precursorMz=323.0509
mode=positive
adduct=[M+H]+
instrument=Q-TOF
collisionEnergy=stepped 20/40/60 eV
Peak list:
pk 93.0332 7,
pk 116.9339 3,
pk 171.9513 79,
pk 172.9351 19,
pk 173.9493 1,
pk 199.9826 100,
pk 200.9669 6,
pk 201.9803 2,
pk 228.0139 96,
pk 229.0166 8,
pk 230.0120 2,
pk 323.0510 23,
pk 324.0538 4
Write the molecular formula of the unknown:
C13H15BrN4O
What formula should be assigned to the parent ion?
C13H16BrN4O+
What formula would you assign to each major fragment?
228.0139 C8H11BrN3+; 200.9669 C6H6BrN2O+; 199.9826 C6H7BrN3+; 172.9351 C4H2BrN2O+
Best-matching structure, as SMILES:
CCN(C(=O)c1c(Br)cnn1CC)c1ccncc1
